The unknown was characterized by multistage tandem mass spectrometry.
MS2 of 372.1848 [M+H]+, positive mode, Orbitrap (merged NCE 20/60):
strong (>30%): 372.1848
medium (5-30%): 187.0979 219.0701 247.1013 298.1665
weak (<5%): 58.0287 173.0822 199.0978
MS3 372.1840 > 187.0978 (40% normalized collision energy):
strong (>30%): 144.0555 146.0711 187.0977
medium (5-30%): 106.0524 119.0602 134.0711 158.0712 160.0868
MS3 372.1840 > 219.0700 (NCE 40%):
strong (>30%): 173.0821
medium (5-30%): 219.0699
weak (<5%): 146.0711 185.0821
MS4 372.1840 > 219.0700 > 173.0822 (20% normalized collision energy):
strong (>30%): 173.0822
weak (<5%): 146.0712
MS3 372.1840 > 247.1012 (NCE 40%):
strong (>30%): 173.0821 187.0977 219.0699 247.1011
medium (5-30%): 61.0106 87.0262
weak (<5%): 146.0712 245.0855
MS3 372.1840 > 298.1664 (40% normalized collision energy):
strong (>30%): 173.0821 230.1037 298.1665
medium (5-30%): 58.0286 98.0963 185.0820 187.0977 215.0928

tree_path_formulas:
C19H26N5OS+ -(C9H15NOS)-> C10H11N4+
C19H26N5OS+ -(C9H15NO)-> C10H11N4S+ -(CH2S)-> C9H9N4+
C19H26N5OS+ -(C7H11NO)-> C12H15N4S+
C19H26N5OS+ -(C3H6S)-> C16H20N5O+
Formula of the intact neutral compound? C19H25N5OS
Structure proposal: O=C(Cn1ccnc1-c1ccnc(N2CCSCC2)c1)NC1CCCC1
